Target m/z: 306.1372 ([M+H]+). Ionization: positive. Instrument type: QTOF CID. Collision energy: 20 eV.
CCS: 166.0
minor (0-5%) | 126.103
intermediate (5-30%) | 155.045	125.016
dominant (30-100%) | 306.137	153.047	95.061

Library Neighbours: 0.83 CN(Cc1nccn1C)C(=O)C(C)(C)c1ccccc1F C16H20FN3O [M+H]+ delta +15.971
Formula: C16H20ClN3O
Precursor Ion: C16H21ClN3O+
Fragments: 153.047 C9H10Cl+; 126.103 C6H12N3+; 125.016 C7H6Cl+; 95.061 C5H7N2+
Smiles: CN(Cc1nccn1C)C(=O)C(C)(C)c1ccccc1Cl
